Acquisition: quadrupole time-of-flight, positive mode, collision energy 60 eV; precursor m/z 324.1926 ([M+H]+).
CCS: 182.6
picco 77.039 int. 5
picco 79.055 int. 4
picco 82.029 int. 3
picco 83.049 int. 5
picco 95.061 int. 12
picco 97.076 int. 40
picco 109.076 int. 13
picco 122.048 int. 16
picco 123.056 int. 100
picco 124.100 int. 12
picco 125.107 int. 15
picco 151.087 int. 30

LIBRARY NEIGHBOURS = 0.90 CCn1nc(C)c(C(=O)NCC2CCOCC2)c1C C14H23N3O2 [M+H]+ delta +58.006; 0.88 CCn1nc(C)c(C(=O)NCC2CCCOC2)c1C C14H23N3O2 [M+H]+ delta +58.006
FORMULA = C16H25N3O4
FRAGMENTS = 151.087 C8H11N2O+, 123.056 C6H7N2O+, 97.076 C5H9N2+
SMILES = CCn1nc(C)c(C(=O)NCC(C(=O)O)C2CCOCC2)c1C
